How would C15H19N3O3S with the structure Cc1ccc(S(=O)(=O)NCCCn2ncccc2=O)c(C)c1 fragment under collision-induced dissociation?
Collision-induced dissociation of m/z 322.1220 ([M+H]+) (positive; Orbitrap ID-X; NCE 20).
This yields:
> 30 %: 137.0710 [C7H9N2O+]. 5–30 %: 322.1225 [C15H20N3O3S+] 136.0870 [C7H10N3+] 216.0441 153.0369 [C8H9OS+].
